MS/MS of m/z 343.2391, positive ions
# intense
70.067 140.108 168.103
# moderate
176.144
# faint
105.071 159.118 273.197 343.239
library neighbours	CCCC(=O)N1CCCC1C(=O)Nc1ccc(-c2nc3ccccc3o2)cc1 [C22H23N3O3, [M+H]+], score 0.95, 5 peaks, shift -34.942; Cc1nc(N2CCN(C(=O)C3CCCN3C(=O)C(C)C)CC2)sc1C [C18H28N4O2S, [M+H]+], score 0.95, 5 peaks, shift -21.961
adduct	[M+H]+
formula	C21H30N2O2
fragments	273.197 C17H25N2O+, 176.144 C12H18N+, 168.103 C9H14NO2+, 140.108 C8H14NO+, 105.071 C8H9+, 70.067 C4H8N+
diagnostic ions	70.067 = pyrrolinium (proline/pyrrolidine immonium)
name	1-(2-{2-[(4-methylphenyl)methyl]pyrrolidine-1-carbonyl}pyrrolidin-1-yl)butan-1-one
smiles	CCCC(=O)N1CCCC1C(=O)N1CCCC1Cc1ccc(C)cc1
instrument	Bruker timsTOF Pro 2
collision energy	stepped 20/40/60 eV
ccs	180.8
